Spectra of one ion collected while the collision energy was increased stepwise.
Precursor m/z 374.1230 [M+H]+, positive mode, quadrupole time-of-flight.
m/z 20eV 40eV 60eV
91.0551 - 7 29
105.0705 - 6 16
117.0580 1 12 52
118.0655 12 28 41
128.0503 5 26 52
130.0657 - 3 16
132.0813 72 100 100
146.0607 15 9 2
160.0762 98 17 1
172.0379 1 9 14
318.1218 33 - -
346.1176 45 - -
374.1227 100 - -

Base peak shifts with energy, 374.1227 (C18H15F3N5O+) first, then 132.0813 (C9H10N+) at the top of the ramp.
{"formula": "C18H14F3N5O", "smiles": "O=C(Cn1nnc(-c2cccc(C(F)(F)F)c2)n1)N1CCc2ccccc21"}
